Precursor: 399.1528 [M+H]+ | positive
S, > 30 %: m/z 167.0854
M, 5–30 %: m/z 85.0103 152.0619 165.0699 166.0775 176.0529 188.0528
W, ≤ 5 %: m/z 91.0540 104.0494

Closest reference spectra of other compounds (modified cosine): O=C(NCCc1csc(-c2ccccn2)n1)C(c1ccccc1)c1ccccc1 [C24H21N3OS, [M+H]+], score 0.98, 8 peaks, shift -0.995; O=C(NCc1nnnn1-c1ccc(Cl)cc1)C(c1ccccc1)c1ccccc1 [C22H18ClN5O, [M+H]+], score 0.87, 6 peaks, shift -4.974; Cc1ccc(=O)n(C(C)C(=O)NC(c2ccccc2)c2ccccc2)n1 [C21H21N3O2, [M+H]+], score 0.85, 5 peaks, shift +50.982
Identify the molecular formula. C25H22N2OS
Identify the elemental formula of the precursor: C25H23N2OS+
For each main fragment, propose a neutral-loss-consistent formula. 188.0528 C11H10NS+, 176.0529 C10H10NS+, 167.0854 C13H11+, 166.0775 C13H10+, 165.0699 C13H9+
Which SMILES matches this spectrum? O=C(NCCc1csc(-c2ccccc2)n1)C(c1ccccc1)c1ccccc1
Which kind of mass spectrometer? Orbitrap ID-X
Collision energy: NCE 60
